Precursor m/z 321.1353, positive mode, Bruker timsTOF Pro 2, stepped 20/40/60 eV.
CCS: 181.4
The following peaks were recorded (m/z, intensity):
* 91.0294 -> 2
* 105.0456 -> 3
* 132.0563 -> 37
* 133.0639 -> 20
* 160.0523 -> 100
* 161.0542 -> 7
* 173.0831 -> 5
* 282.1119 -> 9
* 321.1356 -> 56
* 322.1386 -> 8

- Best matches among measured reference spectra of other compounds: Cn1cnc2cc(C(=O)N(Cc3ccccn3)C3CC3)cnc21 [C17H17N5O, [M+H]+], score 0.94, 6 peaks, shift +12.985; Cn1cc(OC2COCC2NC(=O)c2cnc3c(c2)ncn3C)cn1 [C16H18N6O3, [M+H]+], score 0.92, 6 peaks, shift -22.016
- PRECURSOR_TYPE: [M+H]+
- Which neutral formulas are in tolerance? C18H16N4O2 (+2.2 ppm), C13H22FN2O4P (-6.6 ppm), C7H22ClFN8OS (-9.2 ppm); 51 CHNOPSFCl formulas within 10 ppm
- What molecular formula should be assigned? C18H16N4O2
- Best-matching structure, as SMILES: C#CCOc1ccc(N(C)C(=O)c2cnc3c(c2)ncn3C)cc1
